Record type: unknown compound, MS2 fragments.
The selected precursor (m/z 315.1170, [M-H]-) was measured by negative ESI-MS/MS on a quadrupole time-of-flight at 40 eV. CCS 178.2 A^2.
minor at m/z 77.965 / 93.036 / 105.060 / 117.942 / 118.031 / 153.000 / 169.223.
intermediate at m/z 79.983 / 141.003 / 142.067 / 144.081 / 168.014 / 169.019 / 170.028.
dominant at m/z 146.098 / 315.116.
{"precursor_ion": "C17H19N2O2S-", "formula": "C17H20N2O2S", "rdbe": "9", "smiles": "Cc1ccc2c(c1)N(Cc1ccccc1S(N)(=O)=O)CCC2", "name": "2-[(7-methyl-1,2,3,4-tetrahydroquinolin-1-yl)methyl]benzene-1-sulfonamide"}
